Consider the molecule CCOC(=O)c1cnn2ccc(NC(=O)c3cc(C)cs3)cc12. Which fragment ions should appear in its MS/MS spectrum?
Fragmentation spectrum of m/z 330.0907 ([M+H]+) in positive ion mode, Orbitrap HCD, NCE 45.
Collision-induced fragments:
Big peaks, > 30 %: 125.006 [C6H5OS+]. Mid-size peaks, 5–30 %: 135.055 [C7H7N2O+]	161.035 [C8H5N2O2+]	179.045	302.060 [C14H12N3O3S+]. Small peaks, ≤ 5 %: 162.019	204.040 [C9H6N3O3+]	284.049 [C14H10N3O2S+].
